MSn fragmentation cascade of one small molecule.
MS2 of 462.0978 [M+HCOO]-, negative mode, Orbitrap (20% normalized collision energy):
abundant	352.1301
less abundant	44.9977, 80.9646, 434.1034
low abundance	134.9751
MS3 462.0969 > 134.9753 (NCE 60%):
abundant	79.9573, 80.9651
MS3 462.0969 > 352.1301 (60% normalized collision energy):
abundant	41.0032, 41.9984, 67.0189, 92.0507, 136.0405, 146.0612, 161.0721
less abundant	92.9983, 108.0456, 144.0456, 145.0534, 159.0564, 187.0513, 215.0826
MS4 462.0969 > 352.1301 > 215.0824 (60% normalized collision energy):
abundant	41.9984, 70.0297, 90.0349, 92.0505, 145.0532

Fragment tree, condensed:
C20H20N3O8S- -(CH2O4S)-> C19H18N3O4- -(C7H7NO2)-> C12H11N2O2-
Formula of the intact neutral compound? C19H19N3O6S
SMILES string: C1CS(=O)(=O)N(c2cccc(C(=O)N3CCN(C(=O)c4ccco4)CC3)c2)C1=O
